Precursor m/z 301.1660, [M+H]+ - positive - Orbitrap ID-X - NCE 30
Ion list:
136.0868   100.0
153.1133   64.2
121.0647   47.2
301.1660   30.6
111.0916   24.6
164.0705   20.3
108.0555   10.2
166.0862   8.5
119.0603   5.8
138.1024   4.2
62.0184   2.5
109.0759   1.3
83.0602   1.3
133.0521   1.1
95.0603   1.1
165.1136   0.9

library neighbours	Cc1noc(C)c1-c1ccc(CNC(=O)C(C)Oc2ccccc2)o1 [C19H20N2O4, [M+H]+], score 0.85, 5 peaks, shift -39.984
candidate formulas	C16H20N4O2 (+0.3 ppm), C9H20N10S (-2.0 ppm), C13H24ClF3N2 (+2.4 ppm), C11H23F3N4S (-2.8 ppm); 13 CHNOPSFCl formulas within 5 ppm
formula	C16H20N4O2
precursor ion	C16H21N4O2+
fragments	164.0705 C9H10NO2+, 153.1133 C7H13N4+, 136.0868 C7H10N3+, 121.0647 C8H9O+, 111.0916 C6H11N2+
smiles	CCn1ncc(C=NNC(=O)Cc2ccc(OC)cc2)c1C
